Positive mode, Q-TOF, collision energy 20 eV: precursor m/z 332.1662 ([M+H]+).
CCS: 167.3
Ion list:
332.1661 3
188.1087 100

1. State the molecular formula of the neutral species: C19H22FNO3
2. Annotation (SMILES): C1(F)CC(CO)N(C(=O)CCCOc2cccc3ccccc23)C1
